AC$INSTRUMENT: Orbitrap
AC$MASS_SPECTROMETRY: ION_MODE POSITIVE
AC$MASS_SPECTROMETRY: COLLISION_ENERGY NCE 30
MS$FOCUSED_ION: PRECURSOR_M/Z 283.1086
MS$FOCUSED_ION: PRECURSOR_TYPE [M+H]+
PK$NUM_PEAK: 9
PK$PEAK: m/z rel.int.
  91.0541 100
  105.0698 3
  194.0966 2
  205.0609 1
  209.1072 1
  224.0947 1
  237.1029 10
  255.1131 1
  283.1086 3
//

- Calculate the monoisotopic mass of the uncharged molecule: 282.1004
- What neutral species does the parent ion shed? CH2O2 (formic acid (or H2O + CO)) to 237.1029
- Characteristic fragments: 91.0541 = benzyl/tropylium
- Candidate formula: C16H14N2O3
- Assigned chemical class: Indazoles
- Detected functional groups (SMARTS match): carboxylic acid; benzene ring; pyrazole
- Write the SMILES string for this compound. O=C(O)COc1nn(Cc2ccccc2)c2ccccc12
- Compound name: bendazac
